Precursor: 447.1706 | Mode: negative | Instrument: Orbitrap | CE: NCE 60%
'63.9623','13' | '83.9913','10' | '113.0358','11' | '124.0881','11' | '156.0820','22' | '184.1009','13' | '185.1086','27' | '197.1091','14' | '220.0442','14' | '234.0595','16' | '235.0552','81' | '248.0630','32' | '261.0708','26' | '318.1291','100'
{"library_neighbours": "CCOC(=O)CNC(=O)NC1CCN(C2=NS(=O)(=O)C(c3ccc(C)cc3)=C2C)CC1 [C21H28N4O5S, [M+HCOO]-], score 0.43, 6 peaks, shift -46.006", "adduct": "[M-H]-", "candidate_formulas": "C21H28N4O5S (-0.4 ppm), C19H22F2N8O3 (-0.9 ppm), C15H34Cl2N6O3S (-2.5 ppm), C17H21F5N8O (+4.5 ppm); 103 CHNOPSFCl formulas within 5 ppm", "formula": "C21H28N4O5S", "precursor_ion": "C21H27N4O5S-", "fragments": "318.1291 C16H20N3O2S-, 234.0595 C12H12NO2S-, 220.0442 C11H10NO2S-, 197.1091 C13H13N2-, 185.1086 C12H13N2-, 156.0820 C11H10N-, 124.0881 C6H10N3-, 63.9623 O2S-"}
